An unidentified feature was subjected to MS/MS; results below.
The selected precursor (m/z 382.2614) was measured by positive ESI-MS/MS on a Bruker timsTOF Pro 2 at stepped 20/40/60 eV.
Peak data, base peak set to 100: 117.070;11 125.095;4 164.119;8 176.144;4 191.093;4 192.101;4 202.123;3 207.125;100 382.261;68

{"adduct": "[M+H]+", "formula": "C22H31N5O", "smiles": "CC(C)c1nc2n(n1)CC(NC(=O)N1CCc3ccccc3C(C)(C)C1)CC2"}
